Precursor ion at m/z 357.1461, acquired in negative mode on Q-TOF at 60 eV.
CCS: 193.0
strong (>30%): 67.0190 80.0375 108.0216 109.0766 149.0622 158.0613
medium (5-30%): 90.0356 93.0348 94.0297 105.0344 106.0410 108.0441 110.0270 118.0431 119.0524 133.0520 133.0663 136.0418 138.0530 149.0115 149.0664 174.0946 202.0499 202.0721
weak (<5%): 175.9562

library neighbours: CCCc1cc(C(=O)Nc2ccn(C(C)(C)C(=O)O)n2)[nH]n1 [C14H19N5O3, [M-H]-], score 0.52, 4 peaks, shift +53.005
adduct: [M-H]-
formula: C19H22N2O5
groups: amide, benzene ring, furan
smiles: CC(NC(=O)c1ccoc1)C(=O)NC(C)c1ccc2c(c1)OCCCO2
